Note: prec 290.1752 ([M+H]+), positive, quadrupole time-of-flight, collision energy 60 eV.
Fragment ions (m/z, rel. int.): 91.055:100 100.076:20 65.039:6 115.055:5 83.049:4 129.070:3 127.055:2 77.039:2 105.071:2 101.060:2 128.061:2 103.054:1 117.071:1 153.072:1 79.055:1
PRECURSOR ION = C17H24NO3+
FORMULA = C17H23NO3
GROUPS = carboxylic acid, amide, benzene ring
SMILES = OC(=O)CCC(C)NC(=O)CC1CC(c2ccccc2)C1
NAME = 4-[2-(3-phenylcyclobutyl)acetamido]pentanoic acid
